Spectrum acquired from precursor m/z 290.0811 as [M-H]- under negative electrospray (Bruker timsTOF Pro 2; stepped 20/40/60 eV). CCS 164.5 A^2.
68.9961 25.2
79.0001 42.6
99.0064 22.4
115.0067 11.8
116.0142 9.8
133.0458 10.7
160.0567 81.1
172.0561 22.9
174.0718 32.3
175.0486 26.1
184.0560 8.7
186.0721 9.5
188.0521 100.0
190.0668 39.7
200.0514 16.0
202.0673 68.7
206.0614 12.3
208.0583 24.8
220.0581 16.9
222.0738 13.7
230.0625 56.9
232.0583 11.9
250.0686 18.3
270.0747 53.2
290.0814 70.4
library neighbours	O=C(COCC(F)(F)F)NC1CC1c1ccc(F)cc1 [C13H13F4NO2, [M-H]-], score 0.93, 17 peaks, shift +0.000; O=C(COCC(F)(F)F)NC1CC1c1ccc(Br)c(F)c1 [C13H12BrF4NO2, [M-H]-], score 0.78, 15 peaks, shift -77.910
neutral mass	291.0882
candidate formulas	C13H13F4NO2 (+0.5 ppm), C8H11F2N7O3 (-2.6 ppm), C18H13NO3 (-4.0 ppm), C7H18FN3O6S (-5.7 ppm), C13H19ClFNOS (+8.2 ppm); 41 CHNOPSFCl formulas within 10 ppm
formula	C13H13F4NO2
fragments	270.0747 C13H11F3NO2-; 230.0625 C13H9FNO2-; 202.0673 C12H9FNO-; 190.0668 C11H9FNO-; 188.0521 C11H7FNO-; 174.0718 C11H9FN-; 160.0567 C10H7FN-; 79.0001 C2HF2O-
smiles	O(CC(=O)NC1CC1c1cccc(F)c1)CC(F)(F)F
